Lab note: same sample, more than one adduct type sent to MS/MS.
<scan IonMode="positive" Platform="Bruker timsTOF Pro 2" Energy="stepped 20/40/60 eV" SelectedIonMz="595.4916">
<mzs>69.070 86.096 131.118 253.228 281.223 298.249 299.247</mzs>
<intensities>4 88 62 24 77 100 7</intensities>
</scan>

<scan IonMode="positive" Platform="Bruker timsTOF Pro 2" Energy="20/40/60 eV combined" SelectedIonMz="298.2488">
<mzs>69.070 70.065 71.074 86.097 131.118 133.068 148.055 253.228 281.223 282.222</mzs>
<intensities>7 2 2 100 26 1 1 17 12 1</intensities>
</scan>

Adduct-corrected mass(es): 297.2422 from 595.4916 as [2M+H]+; 297.2415 from 298.2488 as [M+H]+.
Q: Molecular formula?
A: C16H31N3O2
Q: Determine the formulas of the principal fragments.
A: from the [2M+H]+ precursor, 298.249 C16H32N3O2+; 281.223 C16H29N2O2+; 253.228 C15H29N2O+; 131.118 C6H15N2O+; 86.096 C5H12N+
Q: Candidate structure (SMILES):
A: CC(C)(C)C(NC(=O)NCC1CCCCCCC1)C(N)=O
